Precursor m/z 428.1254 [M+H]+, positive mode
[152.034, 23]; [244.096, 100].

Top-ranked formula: C23H22ClNO5
Precursor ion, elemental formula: C23H23ClNO5+
Interpreted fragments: 244.096 C14H14NO3+; 152.034 C7H6NO3+
Structure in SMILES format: CC(OC(=O)CCN1C(=O)C2C3C=CC(C4CC34)C2C1=O)C(=O)c1cccc(Cl)c1
MS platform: Orbitrap ID-X
CE: NCE 20%
